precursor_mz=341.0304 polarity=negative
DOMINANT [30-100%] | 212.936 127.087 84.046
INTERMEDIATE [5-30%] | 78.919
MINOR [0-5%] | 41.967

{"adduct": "[M-H]-", "formula": "C14H16BrFN2O2", "smiles": "CC1CN(C(=O)Cc2cc(F)ccc2Br)CC1C(N)=O", "name": "(3S,4S)-1-[2-(2-bromo-5-fluorophenyl)acetyl]-4-methylpyrrolidine-3-carboxamide", "instrument": "Bruker timsTOF Pro 2", "collision_energy": "40 eV", "ccs": "169.0"}
